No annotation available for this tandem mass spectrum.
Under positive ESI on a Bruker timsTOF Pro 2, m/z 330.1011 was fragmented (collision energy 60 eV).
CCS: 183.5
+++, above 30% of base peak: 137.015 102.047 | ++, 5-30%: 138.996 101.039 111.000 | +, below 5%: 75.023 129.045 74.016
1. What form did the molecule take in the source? [M+H]+
2. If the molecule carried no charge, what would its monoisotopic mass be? 329.0931
3. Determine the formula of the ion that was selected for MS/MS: C17H17ClN3O2+
4. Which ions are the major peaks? 111.000 C6H4Cl+, 75.023 C6H3+
5. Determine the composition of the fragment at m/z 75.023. C6H3+
6. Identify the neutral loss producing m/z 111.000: C11H13N3O2
7. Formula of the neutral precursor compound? C17H16ClN3O2
8. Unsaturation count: 11
9. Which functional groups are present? alcohol, benzene ring, pyrazole, aryl chloride
10. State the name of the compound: 1-{[5-(3-chlorophenyl)-1,3-oxazol-2-yl]methyl}-4,5,6,7-tetrahydro-1H-indazol-6-ol
11. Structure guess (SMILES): OC1CCc2cnn(Cc3ncc(-c4cccc(Cl)c4)o3)c2C1
